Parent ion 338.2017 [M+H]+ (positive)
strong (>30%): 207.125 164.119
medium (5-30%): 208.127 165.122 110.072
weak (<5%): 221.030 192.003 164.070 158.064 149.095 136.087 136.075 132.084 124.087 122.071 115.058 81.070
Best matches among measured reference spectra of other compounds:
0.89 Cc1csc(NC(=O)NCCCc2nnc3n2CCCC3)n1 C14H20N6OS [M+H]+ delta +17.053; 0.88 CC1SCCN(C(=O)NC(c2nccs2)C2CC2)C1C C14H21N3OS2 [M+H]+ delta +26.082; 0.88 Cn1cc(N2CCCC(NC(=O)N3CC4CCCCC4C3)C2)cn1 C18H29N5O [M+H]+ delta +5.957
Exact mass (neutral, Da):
337.1936
Possible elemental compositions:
C16H27N5OS (+2.3 ppm), C13H25F2N5O3 (+5.6 ppm), C13H31N5OS2 (-7.6 ppm), C15H26F3N3O2 (-9.8 ppm); 23 CHNOPSFCl formulas within 10 ppm
Best-fit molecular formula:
C16H27N5OS
Structural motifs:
urea; thioether
Predicted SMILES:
CC1CN(C(=O)NC(c2nnc3n2CCC3)C(C)C)CC(C)S1
Which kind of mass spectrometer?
Bruker timsTOF Pro 2
Which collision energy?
40 eV
Collision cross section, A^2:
184.6
